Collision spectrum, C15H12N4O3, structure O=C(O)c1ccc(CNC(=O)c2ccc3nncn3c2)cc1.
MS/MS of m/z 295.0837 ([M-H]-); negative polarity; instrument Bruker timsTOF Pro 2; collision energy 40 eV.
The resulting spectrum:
S >30%: 161.0466. M 5-30%: 118.0403, 143.0349, 162.0544. W <5%: 118.0478, 143.0396.
CCS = 183.2
